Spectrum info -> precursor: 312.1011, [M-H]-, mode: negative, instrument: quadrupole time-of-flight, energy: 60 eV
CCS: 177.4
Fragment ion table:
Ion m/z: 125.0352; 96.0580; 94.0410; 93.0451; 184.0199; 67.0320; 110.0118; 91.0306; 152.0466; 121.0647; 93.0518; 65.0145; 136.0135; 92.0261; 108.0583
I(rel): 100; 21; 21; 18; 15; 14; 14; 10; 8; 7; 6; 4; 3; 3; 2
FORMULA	C13H19N3O4S
SMILES	C=CCCCS(=O)(=O)Nc1nc2n(c1C(=O)OC)CCC2
